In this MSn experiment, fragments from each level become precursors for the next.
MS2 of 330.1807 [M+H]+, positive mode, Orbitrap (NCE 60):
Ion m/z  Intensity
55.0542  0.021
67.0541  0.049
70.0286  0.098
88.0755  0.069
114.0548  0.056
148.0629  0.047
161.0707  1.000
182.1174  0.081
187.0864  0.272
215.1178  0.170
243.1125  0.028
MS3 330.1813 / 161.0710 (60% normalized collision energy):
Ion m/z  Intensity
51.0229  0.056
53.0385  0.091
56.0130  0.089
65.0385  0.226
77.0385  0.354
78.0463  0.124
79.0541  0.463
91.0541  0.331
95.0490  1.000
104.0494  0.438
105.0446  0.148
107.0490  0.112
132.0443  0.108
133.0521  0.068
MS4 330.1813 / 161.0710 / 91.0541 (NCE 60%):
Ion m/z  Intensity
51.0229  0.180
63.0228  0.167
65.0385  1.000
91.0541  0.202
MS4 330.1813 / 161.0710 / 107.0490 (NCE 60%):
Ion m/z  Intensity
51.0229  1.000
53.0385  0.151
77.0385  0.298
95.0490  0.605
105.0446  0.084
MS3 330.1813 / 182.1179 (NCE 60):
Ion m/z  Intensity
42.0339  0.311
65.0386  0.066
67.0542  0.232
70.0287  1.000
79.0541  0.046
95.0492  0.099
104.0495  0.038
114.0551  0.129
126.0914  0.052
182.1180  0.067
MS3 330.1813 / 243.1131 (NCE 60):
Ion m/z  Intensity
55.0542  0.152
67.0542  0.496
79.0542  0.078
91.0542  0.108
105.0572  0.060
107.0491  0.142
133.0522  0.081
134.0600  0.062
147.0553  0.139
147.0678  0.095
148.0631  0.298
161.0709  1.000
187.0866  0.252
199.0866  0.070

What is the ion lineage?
C18H24N3O3+, minus C9H15NO2 gives C9H9N2O+, minus C2H2N2 gives C7H7O+
C18H24N3O3+, minus C8H8N2O gives C10H16NO2+
C18H24N3O3+, minus C4H9NO gives C14H15N2O2+
formula	C18H23N3O3
smiles	Cc1ccc2oc(N3CCC(C(=O)N4CCOCC4)CC3)nc2c1
